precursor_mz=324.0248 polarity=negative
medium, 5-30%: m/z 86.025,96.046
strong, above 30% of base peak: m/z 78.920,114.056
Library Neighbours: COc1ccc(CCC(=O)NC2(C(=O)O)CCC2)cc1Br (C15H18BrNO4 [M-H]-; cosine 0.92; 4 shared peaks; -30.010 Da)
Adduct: [M-H]-
Neutral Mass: 325.0314
Formula: C14H16BrNO3
Rdbe: 7
Name: 1-[3-(2-bromophenyl)propanamido]cyclobutane-1-carboxylic acid
Smiles: O=C(CCc1ccccc1Br)NC1(C(=O)O)CCC1
Instrument: Bruker timsTOF Pro 2
Collision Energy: 60 eV
Ccs: 171.7
